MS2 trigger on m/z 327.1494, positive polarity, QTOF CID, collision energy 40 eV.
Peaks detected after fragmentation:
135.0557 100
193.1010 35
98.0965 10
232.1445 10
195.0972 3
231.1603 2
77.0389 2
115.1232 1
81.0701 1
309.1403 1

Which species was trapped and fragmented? [M+H]+
Give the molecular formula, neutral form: C14H22N4O3S
Candidate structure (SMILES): CS(=O)(=O)NCC1CCCCN1C(=O)c1n[nH]c2c1CCC2
